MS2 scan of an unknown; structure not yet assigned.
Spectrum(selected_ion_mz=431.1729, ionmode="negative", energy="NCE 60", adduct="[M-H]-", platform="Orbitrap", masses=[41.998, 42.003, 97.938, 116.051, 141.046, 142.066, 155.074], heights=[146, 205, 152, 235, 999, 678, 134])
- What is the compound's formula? C24H24N4O4
- Structure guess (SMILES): c12ccccc1n(CC(=O)NCc1ccc3c(c1)OCO3)c(-c1nnc(CC(C)C)o1)c2
